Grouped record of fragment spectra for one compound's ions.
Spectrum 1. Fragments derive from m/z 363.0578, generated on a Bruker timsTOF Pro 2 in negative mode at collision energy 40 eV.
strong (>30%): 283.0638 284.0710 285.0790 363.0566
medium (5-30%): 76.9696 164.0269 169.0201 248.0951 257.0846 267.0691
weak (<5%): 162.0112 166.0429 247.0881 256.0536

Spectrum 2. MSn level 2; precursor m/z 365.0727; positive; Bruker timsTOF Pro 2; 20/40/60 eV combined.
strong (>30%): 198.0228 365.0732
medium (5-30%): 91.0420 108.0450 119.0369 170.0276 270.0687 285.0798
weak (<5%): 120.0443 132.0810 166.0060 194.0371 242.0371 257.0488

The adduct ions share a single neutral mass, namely 364.0651 from 363.0578 as [M-H]-, 364.0654 from 365.0727 as [M+H]+.
State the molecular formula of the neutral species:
C17H17ClN2O3S
Which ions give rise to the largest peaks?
from the [M+H]+ precursor, 285.0798 C16H14ClN2O+; 270.0687 C16H13ClNO+; 198.0228 C8H8NO3S+; 170.0276 C7H8NO2S+; 91.0420 C6H5N+
Structure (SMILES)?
c1cc2c(cc1Cl)CCCN2C(=O)c1cccc(NS(C)(=O)=O)c1
